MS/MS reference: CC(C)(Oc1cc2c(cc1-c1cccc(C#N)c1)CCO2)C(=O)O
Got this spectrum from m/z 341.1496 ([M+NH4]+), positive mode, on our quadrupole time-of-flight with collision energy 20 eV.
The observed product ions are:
strong (>30%): 238.087 [C15H12NO2+] 260.070 [C17H10NO2+]
medium (5-30%): 237.079 [C15H11NO2+] 255.113 278.117 [C18H16NO2+] 324.124 [C19H18NO4+]
Collision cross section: 181.8
